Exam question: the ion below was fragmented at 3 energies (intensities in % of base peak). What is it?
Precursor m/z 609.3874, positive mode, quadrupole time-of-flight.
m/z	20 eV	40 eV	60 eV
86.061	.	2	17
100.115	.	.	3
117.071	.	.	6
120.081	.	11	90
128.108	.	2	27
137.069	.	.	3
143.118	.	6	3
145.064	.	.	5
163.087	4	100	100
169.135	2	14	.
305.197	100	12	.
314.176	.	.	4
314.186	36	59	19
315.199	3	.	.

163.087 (C9H11N2O+) becomes the base peak at high energy, while 305.197 (C16H25N4O2+) holds that role at low energy.
{"adduct": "[2M+H]+", "fragments": "305.197 C16H25N4O2+, 169.135 C9H17N2O+, 163.087 C9H11N2O+, 128.108 C7H14NO+, 120.081 C8H10N+, 86.061 C4H8NO+", "formula": "C16H24N4O2", "smiles": "CC(NC(=O)NC1CCCCC1)c1ccc(NC(N)=O)cc1", "name": "1-{1-[4-(carbamoylamino)phenyl]ethyl}-3-cyclohexylurea"}
